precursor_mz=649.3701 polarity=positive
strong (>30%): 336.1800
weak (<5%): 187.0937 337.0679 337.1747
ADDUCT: [2M+Na]+
FORMULA: C17H23N5O
FRAGMENTS: 336.1800 C17H23N5NaO+
INSTRUMENT: Bruker timsTOF Pro 2
COLLISION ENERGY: 60 eV
CCS: 271.7
